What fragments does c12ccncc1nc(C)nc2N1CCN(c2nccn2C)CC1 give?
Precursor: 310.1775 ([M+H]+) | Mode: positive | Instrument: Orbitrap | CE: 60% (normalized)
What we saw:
42.0339 (3), 56.0494 (6), 81.0447 (3), 83.0602 (10), 110.0713 (3), 122.0712 (6), 123.0665 (6), 124.0868 (100), 144.0556 (24), 146.0713 (5), 150.1025 (18), 151.0978 (3), 160.0869 (42), 187.0979 (78), 213.1137 (17), 241.1199 (13)
